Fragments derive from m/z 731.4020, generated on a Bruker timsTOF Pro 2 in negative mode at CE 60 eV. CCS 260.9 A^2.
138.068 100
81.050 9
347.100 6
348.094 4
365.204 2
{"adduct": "[2M-H]-", "formula": "C21H26N4O2", "fragments": "138.068 C6H8N3O-", "groups": "amide; benzene ring; pyrazole", "smiles": "Cc1cc(C(=O)N(C)C2CN(C(=O)CC3CC3Cc3ccccc3)C2)[nH]n1"}
